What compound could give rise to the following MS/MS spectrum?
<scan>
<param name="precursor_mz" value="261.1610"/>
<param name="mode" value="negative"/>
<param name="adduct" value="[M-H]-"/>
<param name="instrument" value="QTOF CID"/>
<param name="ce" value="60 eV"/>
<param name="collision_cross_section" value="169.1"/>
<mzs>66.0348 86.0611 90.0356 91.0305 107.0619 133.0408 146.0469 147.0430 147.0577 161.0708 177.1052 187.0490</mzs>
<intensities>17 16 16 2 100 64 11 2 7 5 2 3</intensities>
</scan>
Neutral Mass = 262.1681
Precursor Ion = C15H21N2O2-
Fragments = 133.0408 C7H5N2O-, 107.0619 C6H7N2-, 66.0348 C4H4N-
Formula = C15H22N2O2
Rdbe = 6
Groups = amide; benzene ring
Name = N-[3-(2-methylpropanamido)phenyl]pentanamide
Smiles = O=C(CCCC)Nc1cccc(NC(=O)C(C)C)c1
